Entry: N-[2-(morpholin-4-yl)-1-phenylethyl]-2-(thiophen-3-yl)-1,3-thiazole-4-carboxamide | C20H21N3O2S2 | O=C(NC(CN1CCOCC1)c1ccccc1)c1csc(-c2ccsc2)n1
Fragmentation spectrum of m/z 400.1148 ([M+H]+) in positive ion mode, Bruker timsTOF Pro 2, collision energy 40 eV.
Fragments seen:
{"masses": [91.0544, 103.0544, 105.0701, 121.0651, 146.0966, 165.9783, 190.1231, 192.9896, 193.9733, 211.9839, 295.0368, 313.0473], "heights": [21, 44, 54, 46, 25, 32, 726, 153, 1000, 64, 39, 162]}
Ion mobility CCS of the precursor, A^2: 199.0
